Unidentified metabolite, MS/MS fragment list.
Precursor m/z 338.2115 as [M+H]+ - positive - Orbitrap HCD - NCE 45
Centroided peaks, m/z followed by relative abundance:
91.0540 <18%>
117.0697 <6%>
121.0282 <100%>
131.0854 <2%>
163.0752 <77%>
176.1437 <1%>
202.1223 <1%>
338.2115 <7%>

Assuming [M+H]+, subtracting the adduct gives 338.2115 - 1.0073 = 337.2042 Da for the neutral.
There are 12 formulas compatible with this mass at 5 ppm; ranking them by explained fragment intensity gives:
C22H27NO2 +0.1 ppm, 100%
C19H28FNO3 -3.3 ppm, 100%
C14H29ClFN5O -0.7 ppm, 37%
C17H28ClN5 +2.7 ppm, 14%
C15H24FN7O +4.7 ppm, 14%
Coverage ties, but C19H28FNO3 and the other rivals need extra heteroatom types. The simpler C22H27NO2 is right (+0.1 ppm; RDBE 10).
How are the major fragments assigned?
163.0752 C10H11O2+, loss of C12H17N
121.0282 C7H5O2+, loss of C15H23N
117.0697 C9H9+, loss of C13H19NO2
91.0540 C7H7+, loss of C15H21NO2; benzyl/tropylium
Possible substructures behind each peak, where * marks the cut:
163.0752 *C(=O)c1ccc(OCCC)cc1
121.0282 *Oc1ccc(C(*)=O)cc1
91.0540 *Cc1ccccc1
Compound: CCCOc1ccc(C(=O)N2CCC(Cc3ccccc3)CC2)cc1; Formula: C22H27NO2
